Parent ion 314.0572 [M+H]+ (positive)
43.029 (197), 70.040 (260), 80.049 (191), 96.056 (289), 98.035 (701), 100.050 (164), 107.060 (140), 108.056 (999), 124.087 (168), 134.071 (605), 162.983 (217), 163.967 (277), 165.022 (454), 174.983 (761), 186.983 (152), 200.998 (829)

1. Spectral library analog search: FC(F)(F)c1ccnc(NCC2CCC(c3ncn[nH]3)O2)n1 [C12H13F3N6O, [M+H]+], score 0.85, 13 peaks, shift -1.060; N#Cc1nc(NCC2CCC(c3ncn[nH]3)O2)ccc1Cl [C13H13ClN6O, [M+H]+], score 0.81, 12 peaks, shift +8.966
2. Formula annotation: C12H13Cl2N5O
3. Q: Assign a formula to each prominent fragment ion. 200.998 C8H7Cl2N2+; 174.983 C6H5Cl2N2+; 134.071 C7H8N3+; 108.056 C5H6N3+; 98.035 C3H4N3O+
4. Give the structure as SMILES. Clc1cnc(NCC2CCC(c3ncn[nH]3)O2)c(Cl)c1
5. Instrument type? Orbitrap ID-X
6. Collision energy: 60% (normalized)
